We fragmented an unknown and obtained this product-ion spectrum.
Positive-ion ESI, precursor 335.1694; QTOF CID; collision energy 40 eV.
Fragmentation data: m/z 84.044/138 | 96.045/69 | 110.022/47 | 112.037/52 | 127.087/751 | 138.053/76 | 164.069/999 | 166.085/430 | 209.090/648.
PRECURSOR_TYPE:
[M+H]+
Neutral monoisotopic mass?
334.1617
What's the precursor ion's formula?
C14H22F3N4O2+
For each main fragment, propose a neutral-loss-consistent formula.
209.090 C8H12F3N2O+, 164.069 C7H9F3N+, 127.087 C6H11N2O+
What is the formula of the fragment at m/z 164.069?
C7H9F3N+
Which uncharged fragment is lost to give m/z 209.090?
C6H10N2O
Suggest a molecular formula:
C14H21F3N4O2
Rings/DBs:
5
Which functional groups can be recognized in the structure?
tertiary amine; urea; pyrrolidine; trifluoromethyl
Structure, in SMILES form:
n1oc(C)cc1CN(C)C(=O)NCC1CCN(CC(F)(F)F)C1
